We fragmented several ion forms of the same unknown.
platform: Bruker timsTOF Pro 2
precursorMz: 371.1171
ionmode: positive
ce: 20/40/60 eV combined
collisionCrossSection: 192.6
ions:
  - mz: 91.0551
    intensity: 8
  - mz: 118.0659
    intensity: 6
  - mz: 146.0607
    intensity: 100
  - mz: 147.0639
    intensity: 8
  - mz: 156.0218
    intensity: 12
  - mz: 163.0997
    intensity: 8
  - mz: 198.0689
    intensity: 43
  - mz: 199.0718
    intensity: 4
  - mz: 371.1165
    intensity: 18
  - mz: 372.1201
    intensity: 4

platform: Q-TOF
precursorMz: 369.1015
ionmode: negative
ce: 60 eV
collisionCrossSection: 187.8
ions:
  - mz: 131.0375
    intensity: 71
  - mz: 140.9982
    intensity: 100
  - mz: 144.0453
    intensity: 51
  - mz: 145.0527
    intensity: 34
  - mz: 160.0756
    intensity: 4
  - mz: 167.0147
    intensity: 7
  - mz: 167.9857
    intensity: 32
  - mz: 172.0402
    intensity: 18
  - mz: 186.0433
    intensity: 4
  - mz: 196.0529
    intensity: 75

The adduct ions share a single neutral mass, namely 370.1098 from 371.1171 as [M+H]+, 370.1088 from 369.1015 as [M-H]-.
Neutral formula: C20H19ClN2O3. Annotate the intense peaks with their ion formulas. from the [M+H]+ precursor, 198.0689 C10H13ClNO+, 156.0218 C7H7ClNO+, 146.0607 C9H8NO+, 118.0659 C8H8N+, 91.0551 C7H7+. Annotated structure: CCC1CN(C(=O)Cc2ccc3c(c2)NC(=O)C3)c2cccc(Cl)c2O1.
